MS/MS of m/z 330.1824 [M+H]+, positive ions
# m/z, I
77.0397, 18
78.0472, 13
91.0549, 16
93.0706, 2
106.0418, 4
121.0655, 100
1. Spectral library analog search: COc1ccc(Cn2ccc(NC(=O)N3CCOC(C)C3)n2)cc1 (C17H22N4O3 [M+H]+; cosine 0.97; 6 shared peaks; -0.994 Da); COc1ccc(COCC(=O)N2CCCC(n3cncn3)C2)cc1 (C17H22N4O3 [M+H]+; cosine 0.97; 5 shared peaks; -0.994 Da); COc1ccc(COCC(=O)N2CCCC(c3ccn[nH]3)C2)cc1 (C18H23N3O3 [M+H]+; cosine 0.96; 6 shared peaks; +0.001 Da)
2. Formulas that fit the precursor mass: C18H23N3O3 (+3.6 ppm), C15H27N3O3S (-6.7 ppm), C11H28FN5OS2 (+9.7 ppm); 34 CHNOPSFCl formulas within 10 ppm
3. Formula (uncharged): C18H23N3O3
4. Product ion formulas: 121.0655 C8H9O+, 106.0418 C5H4N3+, 91.0549 C7H7+, 78.0472 C6H6+, 77.0397 C6H5+
5. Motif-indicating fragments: 121.0655 = methoxybenzyl; 91.0549 = benzyl/tropylium; 77.0397 = phenyl
6. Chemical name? 1-hydroxy-N-{1-[(4-methoxyphenyl)methyl]-1H-pyrazol-3-yl}cyclohexane-1-carboxamide
7. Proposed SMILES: COc1ccc(Cn2ccc(NC(=O)C3(O)CCCCC3)n2)cc1
8. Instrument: Bruker timsTOF Pro 2
9. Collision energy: 60 eV
